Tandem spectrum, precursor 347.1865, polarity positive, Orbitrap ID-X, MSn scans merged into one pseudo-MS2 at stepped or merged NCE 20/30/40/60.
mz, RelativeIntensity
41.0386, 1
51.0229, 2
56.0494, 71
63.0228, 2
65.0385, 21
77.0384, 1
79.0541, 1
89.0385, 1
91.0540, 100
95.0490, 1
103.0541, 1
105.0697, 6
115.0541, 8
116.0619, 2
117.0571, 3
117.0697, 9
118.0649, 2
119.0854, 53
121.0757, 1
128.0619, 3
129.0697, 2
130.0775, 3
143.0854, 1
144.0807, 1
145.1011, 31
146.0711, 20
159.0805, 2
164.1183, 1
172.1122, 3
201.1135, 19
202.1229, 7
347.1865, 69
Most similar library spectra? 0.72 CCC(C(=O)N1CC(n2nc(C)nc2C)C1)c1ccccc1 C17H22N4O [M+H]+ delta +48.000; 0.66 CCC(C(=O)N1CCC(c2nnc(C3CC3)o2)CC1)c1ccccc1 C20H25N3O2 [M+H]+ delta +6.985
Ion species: [M+H]+
Mass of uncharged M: 346.1794
Which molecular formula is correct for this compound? C21H22N4O
What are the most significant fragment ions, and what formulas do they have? 119.0854 C9H11+; 91.0540 C7H7+; 56.0494 C3H6N+
Does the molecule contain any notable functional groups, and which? amide; benzene ring
Assigned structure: CCC(C(=O)N1CC(n2cc(-c3ccccc3)nn2)C1)c1ccccc1
